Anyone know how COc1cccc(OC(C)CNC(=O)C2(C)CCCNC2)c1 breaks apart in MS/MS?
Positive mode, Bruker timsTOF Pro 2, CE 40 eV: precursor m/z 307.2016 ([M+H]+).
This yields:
S >30%	98.0970
M 5-30%	70.0657 / 126.0918 / 154.1230 / 183.1496
W <5%	125.0601 / 126.1278 / 151.1234
